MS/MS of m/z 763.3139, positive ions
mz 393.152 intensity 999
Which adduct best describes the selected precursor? [2M+Na]+
Neutral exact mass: 370.1617
Molecular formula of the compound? C17H21F3N4O2
MS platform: Bruker timsTOF Pro 2
Energy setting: 40 eV
CCS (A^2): 281.0
